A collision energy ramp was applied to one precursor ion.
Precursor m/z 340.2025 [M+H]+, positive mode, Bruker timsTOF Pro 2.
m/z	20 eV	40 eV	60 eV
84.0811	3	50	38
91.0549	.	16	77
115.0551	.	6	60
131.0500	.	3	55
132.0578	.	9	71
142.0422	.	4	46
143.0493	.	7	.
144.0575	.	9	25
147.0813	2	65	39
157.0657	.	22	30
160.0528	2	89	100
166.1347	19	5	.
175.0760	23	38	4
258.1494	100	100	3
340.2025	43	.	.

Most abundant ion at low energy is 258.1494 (C16H20NO2+); at high energy it is 160.0528 (C8H6N3O+).
Interpreted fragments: 258.1494 C16H20NO2+, 175.0760 C11H11O2+, 166.1347 C9H16N3+, 160.0528 C8H6N3O+, 157.0657 C11H9O+, 147.0813 C10H11O+, 144.0575 C8H6N3+, 142.0422 C8H4N3+. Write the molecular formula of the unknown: C20H25N3O2. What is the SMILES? COc1ccc(C2CC2C(=O)N2CCCC2Cn2cc(C)cn2)cc1.
